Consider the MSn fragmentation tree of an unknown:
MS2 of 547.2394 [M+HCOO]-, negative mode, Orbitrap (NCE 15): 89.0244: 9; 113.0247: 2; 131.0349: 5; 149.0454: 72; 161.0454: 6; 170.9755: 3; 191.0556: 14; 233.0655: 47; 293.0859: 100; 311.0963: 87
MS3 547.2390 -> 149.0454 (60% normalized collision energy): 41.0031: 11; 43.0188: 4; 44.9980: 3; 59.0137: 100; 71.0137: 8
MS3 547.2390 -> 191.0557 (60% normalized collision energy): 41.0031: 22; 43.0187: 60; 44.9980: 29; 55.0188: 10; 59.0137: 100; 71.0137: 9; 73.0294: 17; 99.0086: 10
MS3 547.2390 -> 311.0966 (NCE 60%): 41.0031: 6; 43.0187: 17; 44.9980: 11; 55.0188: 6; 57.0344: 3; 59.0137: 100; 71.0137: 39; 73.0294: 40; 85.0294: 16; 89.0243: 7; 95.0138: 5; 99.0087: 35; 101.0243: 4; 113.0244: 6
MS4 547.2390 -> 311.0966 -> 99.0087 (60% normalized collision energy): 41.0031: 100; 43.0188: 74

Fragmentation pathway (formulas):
C25H39O13- -(C20H30O8)-> C5H9O5-
C25H39O13- -(C18H28O7)-> C7H11O6-
C25H39O13- -(C14H20O3)-> C11H19O10- -(C7H16O7)-> C4H3O3-
{"formula": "C24H38O11", "np_class": "Terpenoids > Apocarotenoids > Megastigmanes", "name": "Salvionoside B", "smiles": "CC1=CC(=O)CC(C)(C)C1C=CC(C)OC1OC(CO)C(O)C(O)C1OC1OCC(O)(CO)C1O"}
